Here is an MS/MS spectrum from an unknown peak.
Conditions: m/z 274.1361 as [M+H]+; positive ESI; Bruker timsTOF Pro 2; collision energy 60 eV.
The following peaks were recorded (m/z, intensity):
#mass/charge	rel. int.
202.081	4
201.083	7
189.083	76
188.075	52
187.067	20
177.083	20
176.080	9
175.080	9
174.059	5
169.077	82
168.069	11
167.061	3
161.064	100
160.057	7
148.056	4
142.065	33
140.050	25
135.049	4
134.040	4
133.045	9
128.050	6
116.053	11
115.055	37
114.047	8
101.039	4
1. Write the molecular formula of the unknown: C15H16FN3O
2. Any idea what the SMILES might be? Cc1cc(N2CC(=O)NC(C)C2)c2cccc(F)c2n1
